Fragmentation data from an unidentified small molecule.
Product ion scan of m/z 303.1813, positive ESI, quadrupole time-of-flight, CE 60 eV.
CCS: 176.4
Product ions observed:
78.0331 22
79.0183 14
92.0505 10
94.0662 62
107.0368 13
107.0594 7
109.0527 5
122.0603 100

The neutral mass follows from [M+H]+ as 303.1813 - 1.0073 = 302.1740 Da.
Taking C16H22N4O2 from the 18 candidates at 10 ppm (-0.8 ppm error, RDBE 8).
Interpreting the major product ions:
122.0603 C7H8NO+, loss of C9H15N3O
107.0594 C6H7N2+, loss of C10H16N2O2
94.0662 C6H8N+, loss of C10H15N3O2
92.0505 C6H6N+, loss of C10H17N3O2
79.0183 C5H3O+, loss of C11H20N4O
78.0331 C5H4N+, loss of C11H19N3O2
Suggested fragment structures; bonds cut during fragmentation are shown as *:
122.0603 *Cc1ccc(OC)nc1
107.0594 *CC(*)c1cnn(C)c1
94.0662 *Cc1ccc(*)nc1
92.0505 *Cc1ccc(*)nc1
Identification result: [(3S,4R)-1-[(6-methoxypyridin-3-yl)methyl]-4-(1-methyl-1H-pyrazol-4-yl)pyrrolidin-3-yl]methanol (C16H22N4O2) with SMILES COc1ccc(CN2CC(CO)C(c3cnn(C)c3)C2)cn1.
